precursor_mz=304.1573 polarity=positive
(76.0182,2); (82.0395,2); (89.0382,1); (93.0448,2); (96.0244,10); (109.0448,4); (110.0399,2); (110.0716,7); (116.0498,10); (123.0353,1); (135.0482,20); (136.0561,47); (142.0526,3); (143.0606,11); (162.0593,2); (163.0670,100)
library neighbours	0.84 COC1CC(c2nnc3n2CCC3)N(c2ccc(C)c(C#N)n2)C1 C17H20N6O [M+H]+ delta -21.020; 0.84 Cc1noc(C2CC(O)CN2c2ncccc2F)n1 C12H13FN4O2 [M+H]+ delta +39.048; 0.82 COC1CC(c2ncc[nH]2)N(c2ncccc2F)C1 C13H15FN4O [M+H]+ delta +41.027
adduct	[M+H]+
candidate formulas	C15H18FN5O (+1.6 ppm), C11H23F2NO6 (+2.2 ppm), C10H21N7O2S (+7.5 ppm), C17H21NO4 (+9.8 ppm); 23 CHNOPSFCl formulas within 10 ppm
formula	C15H18FN5O
name	3-fluoro-2-[(2S,4R)-4-methoxy-2-{5H,6H,7H-pyrrolo[2,1-c][1,2,4]triazol-3-yl}pyrrolidin-1-yl]pyridine
smiles	C1CCc2nnc(C3CC(OC)CN3c3ncccc3F)n21
instrument	Bruker timsTOF Pro 2
collision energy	60 eV
ccs	166.4
